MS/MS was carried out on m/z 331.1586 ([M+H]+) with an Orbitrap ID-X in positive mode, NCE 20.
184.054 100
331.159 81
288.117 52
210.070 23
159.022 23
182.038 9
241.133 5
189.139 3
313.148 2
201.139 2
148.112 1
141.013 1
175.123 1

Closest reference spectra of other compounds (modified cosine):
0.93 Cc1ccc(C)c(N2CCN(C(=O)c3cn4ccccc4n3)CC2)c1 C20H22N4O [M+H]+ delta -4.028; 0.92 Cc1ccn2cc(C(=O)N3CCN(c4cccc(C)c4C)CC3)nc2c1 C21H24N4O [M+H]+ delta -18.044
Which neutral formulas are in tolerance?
C13H27FO6S (+0.3 ppm), C17H22N4OS (-0.3 ppm), C14H20F2N4O3 (+3.0 ppm); 24 CHNOPSFCl formulas within 5 ppm
Formula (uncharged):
C17H22N4OS
Output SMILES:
CNc1nc(C(=O)N2CCN(c3cccc(C)c3C)CC2)cs1
